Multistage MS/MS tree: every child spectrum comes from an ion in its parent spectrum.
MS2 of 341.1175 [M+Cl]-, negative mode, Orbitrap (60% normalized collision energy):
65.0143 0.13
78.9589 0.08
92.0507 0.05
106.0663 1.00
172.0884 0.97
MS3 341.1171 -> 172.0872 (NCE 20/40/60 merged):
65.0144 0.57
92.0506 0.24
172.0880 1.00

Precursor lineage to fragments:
C18H18ClN4O- -(C8H8ClNO)-> C10H10N3-
Formula: C18H18N4O
Smiles: Cc1ccc(NC(=O)Nc2cc(C)nn2-c2ccccc2)cc1
